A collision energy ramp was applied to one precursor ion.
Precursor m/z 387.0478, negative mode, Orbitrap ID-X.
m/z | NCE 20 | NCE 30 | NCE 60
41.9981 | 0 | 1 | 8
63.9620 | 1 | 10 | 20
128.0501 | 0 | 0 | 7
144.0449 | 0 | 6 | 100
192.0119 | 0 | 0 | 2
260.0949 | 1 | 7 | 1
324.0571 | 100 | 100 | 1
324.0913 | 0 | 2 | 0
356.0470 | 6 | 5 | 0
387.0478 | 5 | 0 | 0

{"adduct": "[M-H]-", "fragments": "324.0571 C17H12N2O3S-; 63.9620 O2S-", "formula": "C18H16N2O4S2", "smiles": "C[S+]([O-])Cc1cccc(C(=O)NS(=O)(=O)c2cccc3ncccc23)c1"}
